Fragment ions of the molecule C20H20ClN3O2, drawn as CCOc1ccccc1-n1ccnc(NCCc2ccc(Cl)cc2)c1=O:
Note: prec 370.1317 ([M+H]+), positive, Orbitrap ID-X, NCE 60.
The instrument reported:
77.038 4
95.049 3
103.054 100
139.031 85
187.050 5
188.082 5
204.077 4
216.077 8
